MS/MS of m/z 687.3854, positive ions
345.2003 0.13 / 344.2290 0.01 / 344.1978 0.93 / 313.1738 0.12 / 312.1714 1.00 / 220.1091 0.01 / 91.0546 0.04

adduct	[2M+H]+
formula	C19H25N3O3
fragments	344.1978 C19H26N3O3+, 312.1714 C18H22N3O2+, 91.0546 C7H7+
smiles	COC(=O)c1cnoc1CN1CCC(C)N(Cc2ccccc2)CC1
instrument	Bruker timsTOF Pro 2
collision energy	20/40/60 eV combined
ccs	261.8
